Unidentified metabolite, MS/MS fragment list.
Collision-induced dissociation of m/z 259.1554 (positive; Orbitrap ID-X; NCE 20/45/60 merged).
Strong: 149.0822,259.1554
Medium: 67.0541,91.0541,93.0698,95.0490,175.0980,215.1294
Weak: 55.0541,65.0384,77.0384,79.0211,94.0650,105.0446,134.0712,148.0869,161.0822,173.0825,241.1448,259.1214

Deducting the [M+H]+ adduct from the precursor gives 259.1554 - 1.0073 = 258.1481 Da.
At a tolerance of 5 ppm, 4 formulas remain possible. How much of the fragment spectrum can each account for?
C14H18N4O +0.2 ppm, 99%
C6H20ClFN8 -0.9 ppm, 21%
C14H26S2 +2.1 ppm, 23%
C11H19FN4O2 -4.2 ppm, 51%
Assigned: C14H18N4O; ppm error +0.2; rings + double bonds 8.
Given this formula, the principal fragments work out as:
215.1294 C12H15N4+, loss of C2H4O
175.0980 C9H11N4+, loss of C5H8O
149.0822 C7H9N4+, loss of C7H10O
95.0490 C6H7O+, loss of C8H12N4
93.0698 C7H9+, loss of C7H10N4O
91.0541 C7H7+, loss of C7H12N4O
67.0541 C5H7+, loss of C9H12N4O
Fragment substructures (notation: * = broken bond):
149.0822 *N(*)c1nnc(C)c(C)c1C#N
The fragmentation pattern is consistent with C1C(O)CC2CCC1N2c1nnc(C)c(C)c1C#N, formula C14H18N4O.
